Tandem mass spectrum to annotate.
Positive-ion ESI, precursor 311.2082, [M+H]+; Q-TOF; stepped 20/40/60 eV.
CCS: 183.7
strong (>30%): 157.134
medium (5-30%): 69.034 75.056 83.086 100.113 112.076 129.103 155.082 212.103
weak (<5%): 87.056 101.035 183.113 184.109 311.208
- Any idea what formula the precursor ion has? C15H27N4O3+
- Proposed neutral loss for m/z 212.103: C6H13N
- Which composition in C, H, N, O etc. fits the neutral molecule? C15H26N4O3
- Notes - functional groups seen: amide, urea
- Identify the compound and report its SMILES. N(C(=O)CNC(=O)NCCNC(=O)C1CC1)C1CCCCC1
